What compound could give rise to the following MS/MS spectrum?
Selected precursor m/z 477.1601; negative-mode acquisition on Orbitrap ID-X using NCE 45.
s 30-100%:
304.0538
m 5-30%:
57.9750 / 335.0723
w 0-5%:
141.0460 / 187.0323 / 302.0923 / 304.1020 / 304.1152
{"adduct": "[M-H]-", "formula": "C25H26N4O4S", "groups": "amide, methoxy, thioether, benzene ring, indole, pyrimidine", "smiles": "COc1ccc(C)cc1-n1c(SCC(=O)NCC2CCCO2)nc2c([nH]c3ccccc32)c1=O"}
